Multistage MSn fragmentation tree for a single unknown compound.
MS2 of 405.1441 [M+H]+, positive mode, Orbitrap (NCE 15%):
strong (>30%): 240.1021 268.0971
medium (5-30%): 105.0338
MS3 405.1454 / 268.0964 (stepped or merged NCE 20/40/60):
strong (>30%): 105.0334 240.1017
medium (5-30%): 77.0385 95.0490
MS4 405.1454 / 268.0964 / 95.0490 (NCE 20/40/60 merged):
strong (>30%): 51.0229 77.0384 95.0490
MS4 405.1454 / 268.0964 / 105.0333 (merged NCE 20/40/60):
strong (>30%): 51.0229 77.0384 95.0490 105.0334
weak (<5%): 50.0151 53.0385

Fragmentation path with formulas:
C23H21N2O5+, minus C7H7NO2 gives C16H14NO3+, minus C10H7NO2 gives C6H7O+
C23H21N2O5+, minus C7H7NO2 gives C16H14NO3+, minus C9H9NO2 gives C7H5O+
FORMULA: C23H20N2O5
CLASS: Amino acids, peptides, and analogues
SMILES: O=C(O)c1ccc(NC(=O)C(Cc2ccc(O)cc2)NC(=O)c2ccccc2)cc1
NAME: bentiromide
